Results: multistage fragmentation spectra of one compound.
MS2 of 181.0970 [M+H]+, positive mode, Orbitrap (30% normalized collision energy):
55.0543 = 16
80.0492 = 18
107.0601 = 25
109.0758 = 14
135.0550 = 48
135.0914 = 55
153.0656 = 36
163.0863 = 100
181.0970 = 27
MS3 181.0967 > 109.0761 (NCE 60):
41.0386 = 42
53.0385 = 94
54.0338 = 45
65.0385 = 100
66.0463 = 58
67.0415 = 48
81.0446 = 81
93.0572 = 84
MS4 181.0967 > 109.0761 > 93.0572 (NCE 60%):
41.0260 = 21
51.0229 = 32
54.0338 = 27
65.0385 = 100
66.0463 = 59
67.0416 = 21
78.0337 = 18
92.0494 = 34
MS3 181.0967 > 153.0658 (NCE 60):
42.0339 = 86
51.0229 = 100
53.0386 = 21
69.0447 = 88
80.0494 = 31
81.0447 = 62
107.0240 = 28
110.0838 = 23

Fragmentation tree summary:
C9H13N2O2+ -(C3H4O2)-> C6H9N2+ -(H2N)-> C6H7N+
C9H13N2O2+ -(C2H4)-> C7H9N2O2+
Formula: C9H12N2O2
Smiles: CCn1cc(C(=O)O)c(C2CC2)n1
